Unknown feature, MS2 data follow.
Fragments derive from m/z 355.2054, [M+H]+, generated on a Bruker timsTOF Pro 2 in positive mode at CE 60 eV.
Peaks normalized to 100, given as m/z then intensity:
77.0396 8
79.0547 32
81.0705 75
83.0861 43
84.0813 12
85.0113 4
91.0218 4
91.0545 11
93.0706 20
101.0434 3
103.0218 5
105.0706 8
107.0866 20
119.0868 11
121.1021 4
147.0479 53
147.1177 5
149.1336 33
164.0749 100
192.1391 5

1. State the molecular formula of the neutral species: C18H30N2O3S
2. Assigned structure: CC1CCC(NC(=O)NCC2C3CC4CC(C3)CC2C4)CS1(=O)=O
3. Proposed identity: 1-[(adamantan-2-yl)methyl]-3-(6-methyl-1,1-dioxo-1lambda6-thian-3-yl)urea
